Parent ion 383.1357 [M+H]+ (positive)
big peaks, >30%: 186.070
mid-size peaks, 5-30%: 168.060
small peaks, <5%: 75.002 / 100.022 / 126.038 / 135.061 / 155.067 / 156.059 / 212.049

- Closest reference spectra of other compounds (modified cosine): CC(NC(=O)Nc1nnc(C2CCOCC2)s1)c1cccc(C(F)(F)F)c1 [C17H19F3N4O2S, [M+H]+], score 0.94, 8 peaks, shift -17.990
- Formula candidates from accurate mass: C10H20F2N10S2 (+0.6 ppm), C17H20F2N4O2S (+2.4 ppm), C15H24ClFN2O6 (-5.9 ppm), C16H22N4O5S (-7.0 ppm); 136 CHNOPSFCl formulas within 10 ppm
- Write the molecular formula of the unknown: C17H20F2N4O2S
- Precursor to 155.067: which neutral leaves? C8H12N4O2S
- Annotated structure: CC(F)(F)c1cccc(CNC(=O)Nc2nnc(C3CCOCC3)s2)c1
- Instrument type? Bruker timsTOF Pro 2
- Energy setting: 40 eV
- Collision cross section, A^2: 190.5
